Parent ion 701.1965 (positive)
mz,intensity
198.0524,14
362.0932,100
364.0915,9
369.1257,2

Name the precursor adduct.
[2M+Na]+
Mass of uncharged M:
339.1041
Elemental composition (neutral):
C18H17N3O2S
Sum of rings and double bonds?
12
Any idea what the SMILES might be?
Cc1ccc2nc(NC(=O)CNC(=O)Cc3ccccc3)sc2c1
MS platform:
Bruker timsTOF Pro 2
Which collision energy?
20/40/60 eV combined
CCS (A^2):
253.9
